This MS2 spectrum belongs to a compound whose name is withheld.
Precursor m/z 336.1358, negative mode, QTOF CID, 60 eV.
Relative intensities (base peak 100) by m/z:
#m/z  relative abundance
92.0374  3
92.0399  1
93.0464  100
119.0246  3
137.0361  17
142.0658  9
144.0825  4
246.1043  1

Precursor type [M-H]-; M(neutral) = 336.1358 + 1.0073 = 337.1431 Da.
Mass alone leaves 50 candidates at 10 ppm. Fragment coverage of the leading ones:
C12H19N9OS -0.7 ppm, 100%
C19H19N3O3 +1.3 ppm, 100%
C9H17F2N9O3 +2.5 ppm, 100%
C17H24NO4P -3.6 ppm, 100%
C13H20N7O2P +4.4 ppm, 100%
Tie-break: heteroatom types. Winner C19H19N3O3 (+1.3 ppm, RDBE 12); runner-up C12H19N9OS needs more element kinds.
Subformula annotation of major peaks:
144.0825 C10H10N-, loss of C9H8N2O3
142.0658 C10H8N-, loss of C9H10N2O3
137.0361 C6H5N2O2-, loss of C13H13NO
119.0246 C6H3N2O-, loss of C13H15NO2
93.0464 C5H5N2-, loss of C14H13NO3
Answer: C19H19N3O3, CCOC(=O)c1ncccc1NC(=O)Cc1c[nH]c2c(C)cccc12
